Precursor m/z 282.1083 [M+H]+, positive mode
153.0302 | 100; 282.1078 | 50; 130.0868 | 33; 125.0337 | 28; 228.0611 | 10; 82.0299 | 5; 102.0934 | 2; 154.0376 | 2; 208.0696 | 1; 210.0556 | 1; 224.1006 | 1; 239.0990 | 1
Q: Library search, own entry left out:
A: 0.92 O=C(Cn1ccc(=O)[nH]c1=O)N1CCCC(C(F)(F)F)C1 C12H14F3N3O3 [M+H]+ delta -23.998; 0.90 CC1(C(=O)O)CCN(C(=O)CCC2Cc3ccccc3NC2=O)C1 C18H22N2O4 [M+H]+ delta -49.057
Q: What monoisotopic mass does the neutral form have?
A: 281.1012
Q: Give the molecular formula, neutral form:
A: C12H15N3O5
Q: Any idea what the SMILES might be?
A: O=C(O)CN(CC1CC1)C(=O)Cn1ccc(=O)[nH]c1=O
Q: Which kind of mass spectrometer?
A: Bruker timsTOF Pro 2
Q: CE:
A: 20 eV
Q: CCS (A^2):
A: 161.4
